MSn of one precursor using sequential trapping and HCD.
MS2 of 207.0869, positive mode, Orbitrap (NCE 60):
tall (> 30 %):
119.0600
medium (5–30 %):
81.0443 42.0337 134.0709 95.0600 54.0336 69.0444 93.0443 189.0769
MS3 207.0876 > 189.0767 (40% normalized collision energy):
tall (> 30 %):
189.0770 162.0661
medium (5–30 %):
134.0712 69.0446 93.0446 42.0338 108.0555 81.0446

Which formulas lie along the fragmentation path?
C9H11N4O2+ -(H2O)-> C9H9N4O+
1. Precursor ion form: [M+H]+
2. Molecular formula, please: C9H10N4O2
3. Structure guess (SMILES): Cc1nn(C)c(-n2cccn2)c1C(=O)O
